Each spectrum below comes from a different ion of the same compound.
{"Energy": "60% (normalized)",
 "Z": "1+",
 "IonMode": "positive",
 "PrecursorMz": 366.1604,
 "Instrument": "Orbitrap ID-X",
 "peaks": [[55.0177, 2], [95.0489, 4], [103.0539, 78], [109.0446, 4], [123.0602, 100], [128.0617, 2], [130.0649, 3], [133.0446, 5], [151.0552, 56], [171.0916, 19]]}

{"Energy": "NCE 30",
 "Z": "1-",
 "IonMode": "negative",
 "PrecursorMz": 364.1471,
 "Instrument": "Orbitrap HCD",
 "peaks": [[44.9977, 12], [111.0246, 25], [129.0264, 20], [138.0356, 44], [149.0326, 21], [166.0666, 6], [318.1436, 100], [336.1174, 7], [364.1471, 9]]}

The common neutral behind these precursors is 365.1531 from 366.1604 as [M+H]+; 365.1544 from 364.1471 as [M-H]-.
1. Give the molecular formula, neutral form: C21H20FN3O2
2. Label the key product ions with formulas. from the [M+H]+ precursor, 171.0916 C11H11N2+; 151.0552 C9H8FO+; 133.0446 C9H6F+; 123.0602 C8H8F+; 103.0539 C8H7+
3. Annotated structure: Cc1nn(CC(=O)NC2CCOc3ccc(F)cc32)cc1-c1ccccc1
